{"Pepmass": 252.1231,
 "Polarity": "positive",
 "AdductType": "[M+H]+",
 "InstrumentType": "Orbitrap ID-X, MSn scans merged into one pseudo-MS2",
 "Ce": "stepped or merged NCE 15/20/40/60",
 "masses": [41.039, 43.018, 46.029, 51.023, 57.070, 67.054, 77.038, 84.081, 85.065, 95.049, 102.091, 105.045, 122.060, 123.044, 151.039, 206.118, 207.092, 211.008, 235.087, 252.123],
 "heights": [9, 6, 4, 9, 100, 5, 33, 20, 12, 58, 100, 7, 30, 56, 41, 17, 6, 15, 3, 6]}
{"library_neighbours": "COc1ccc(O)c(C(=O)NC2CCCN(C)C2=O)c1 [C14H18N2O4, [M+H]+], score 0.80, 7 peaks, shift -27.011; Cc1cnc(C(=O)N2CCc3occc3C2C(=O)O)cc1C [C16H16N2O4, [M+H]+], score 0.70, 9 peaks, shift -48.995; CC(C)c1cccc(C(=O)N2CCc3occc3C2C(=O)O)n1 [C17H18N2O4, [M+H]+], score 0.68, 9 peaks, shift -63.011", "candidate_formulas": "C13H17NO4 (+0.3 ppm), C11H19F2NOS (+1.1 ppm), C8H18ClN5O2 (+3.7 ppm), C10H18FNO5 (-4.3 ppm), C7H18N5O3P (+4.4 ppm)", "formula": "C13H17NO4", "precursor_ion": "C13H18NO4+", "smiles": "C(=O)(O)C(NC(=O)C(C)(C)C)c1ccc(O)cc1"}
